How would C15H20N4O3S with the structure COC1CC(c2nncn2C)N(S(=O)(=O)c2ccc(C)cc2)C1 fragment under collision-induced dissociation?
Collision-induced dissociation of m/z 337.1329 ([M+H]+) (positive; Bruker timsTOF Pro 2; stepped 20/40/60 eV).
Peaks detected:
major, 30-100%: [91.0554; 254.0857; 337.1334]
moderate, 5-30%: [84.0569; 155.0170]
minor, 0-5%: [187.0433; 222.0594; 238.0654]
